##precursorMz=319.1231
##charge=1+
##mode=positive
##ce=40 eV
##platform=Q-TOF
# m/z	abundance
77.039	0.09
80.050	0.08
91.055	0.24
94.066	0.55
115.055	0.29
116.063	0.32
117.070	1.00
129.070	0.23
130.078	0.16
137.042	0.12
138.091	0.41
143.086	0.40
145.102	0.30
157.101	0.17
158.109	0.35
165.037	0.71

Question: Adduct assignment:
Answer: [M+H]+
Question: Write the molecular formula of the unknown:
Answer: C15H18N4O2S
Question: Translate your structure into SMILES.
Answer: CC(c1nnnn1C1CC1)S(=O)(=O)c1ccc2c(c1)CCC2
